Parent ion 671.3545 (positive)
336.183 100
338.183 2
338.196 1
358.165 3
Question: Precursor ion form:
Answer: [2M+H]+
Question: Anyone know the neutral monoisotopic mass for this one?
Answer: 335.1746
Question: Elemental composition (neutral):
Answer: C19H21N5O
Question: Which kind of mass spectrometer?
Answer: Bruker timsTOF Pro 2
Question: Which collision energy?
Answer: 20 eV
Question: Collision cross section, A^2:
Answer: 256.8
